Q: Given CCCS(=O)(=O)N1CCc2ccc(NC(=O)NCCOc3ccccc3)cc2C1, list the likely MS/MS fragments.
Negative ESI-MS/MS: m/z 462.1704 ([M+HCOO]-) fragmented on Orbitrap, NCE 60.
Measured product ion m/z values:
41.9980   3 "CNO-"
44.9976   9
63.9618   4 "O2S-"
93.0339   100
107.0166   13 "C3H7O2S-"
253.1005   7 "C12H17N2O2S-"
278.0957   7 "C13H16N3O2S-"
